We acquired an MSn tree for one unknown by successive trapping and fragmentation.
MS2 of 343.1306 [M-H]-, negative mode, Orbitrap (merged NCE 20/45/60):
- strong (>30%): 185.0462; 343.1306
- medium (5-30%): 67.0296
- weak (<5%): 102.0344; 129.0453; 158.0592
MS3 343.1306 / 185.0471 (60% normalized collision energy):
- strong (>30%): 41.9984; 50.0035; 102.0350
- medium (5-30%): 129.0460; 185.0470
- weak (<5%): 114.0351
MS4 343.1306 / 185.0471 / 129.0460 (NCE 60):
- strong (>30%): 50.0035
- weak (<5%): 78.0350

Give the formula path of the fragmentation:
C19H15N6O-, minus C10H10N2 gives C9H5N4O-, minus CN2O gives C8H5N2-
Composition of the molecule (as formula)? C19H16N6O
Resolved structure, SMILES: O=C(Nc1cc(-c2ccncc2)[nH]n1)c1ccc(Cn2cccn2)cc1
